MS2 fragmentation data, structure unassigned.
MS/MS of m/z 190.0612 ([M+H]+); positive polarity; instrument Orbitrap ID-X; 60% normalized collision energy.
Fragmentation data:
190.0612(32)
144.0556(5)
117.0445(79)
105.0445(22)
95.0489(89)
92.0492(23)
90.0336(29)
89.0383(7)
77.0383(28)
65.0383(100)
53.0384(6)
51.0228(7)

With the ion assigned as [M+H]+, the free molecule has mass 190.0612 - 1.0073 = 189.0539.
Formula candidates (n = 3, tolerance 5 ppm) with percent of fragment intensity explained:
C9H7N3O2 +0.5 ppm, 100%
C6H11ClF3N +3.8 ppm, 0%
C4H10F3N3S -4.4 ppm, 34%
A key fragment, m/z 144.0556, matches C8H6N3+ derived from C9H7N3O2 and has no counterpart in C4H10F3N3S.
The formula C9H7N3O2 best accounts for the observed fragments, at +0.5 ppm and RDBE 8.
Breaking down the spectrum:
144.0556 C8H6N3+, loss of formic acid (or H2O + CO) (CH2O2)
77.0383 C6H5+, loss of C3H3N3O2; phenyl
Bond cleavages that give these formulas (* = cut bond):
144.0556 *c1ncn(-c2ccccc2)n1
77.0383 *c1ccccc1
All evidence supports C9H7N3O2 with the connectivity O=C(O)c1ncn(-c2ccccc2)n1.
